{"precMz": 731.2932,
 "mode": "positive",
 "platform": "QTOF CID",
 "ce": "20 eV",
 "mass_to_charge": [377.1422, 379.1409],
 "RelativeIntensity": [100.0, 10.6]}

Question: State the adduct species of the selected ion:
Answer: [2M+Na]+
Question: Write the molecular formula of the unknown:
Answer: C19H22N4OS
